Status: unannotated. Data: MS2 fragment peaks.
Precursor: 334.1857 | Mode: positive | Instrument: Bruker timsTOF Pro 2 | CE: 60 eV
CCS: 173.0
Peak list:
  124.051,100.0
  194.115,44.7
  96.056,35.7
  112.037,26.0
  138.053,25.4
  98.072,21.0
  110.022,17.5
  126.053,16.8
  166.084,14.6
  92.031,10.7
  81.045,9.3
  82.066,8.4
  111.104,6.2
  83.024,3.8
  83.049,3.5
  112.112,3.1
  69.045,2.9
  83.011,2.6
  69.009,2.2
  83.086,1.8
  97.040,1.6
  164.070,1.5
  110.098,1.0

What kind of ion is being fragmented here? [M+H]+. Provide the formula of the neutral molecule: C14H22F3N5O. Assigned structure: Cn1ccc(NC(=O)NCCC2CCN(CC(F)(F)F)CC2)n1.
